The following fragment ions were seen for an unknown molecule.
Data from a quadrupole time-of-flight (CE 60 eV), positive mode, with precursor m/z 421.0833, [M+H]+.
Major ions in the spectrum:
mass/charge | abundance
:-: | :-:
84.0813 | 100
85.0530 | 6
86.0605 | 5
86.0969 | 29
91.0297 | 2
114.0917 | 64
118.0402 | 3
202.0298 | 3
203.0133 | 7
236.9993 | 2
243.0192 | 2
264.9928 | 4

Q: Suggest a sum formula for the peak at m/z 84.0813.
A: C5H10N+
Q: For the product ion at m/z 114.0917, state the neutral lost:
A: C13H7Cl2N3O2
Q: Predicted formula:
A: C19H18Cl2N4O3
Q: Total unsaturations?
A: 12
Q: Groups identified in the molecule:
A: tertiary amine; benzene ring; pyridine; morpholine; aryl chloride
Q: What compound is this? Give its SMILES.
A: CCN1CCOC(c2nc(-c3ccc(Oc4cccc(Cl)c4Cl)nc3)no2)C1
